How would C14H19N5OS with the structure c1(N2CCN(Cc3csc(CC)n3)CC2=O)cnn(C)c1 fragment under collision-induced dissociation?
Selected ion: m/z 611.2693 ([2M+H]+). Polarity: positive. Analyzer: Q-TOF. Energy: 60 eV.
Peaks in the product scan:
- low (<5%): 124.0878 [C6H10N3+]; 151.0982 [C7H11N4+]; 155.0644 [C7H11N2S+]; 179.0932 [C8H11N4O+]
- mid (5-30%): 110.0717 [C5H8N3+]; 114.0381 [C5H8NS+]; 138.1032 [C7H12N3+]; 141.0487 [C6H9N2S+]; 152.1062; 165.1145 [C8H13N4+]; 169.0800 [C8H13N2S+]; 235.1022; 249.1176 [C12H17N4S+]; 261.1179 [C13H17N4S+]; 278.1444 [C13H20N5S+]; 306.1397 [C14H20N5OS+]
- high (>30%): 126.0379 [C6H8NS+]
Ion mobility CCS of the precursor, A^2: 240.6
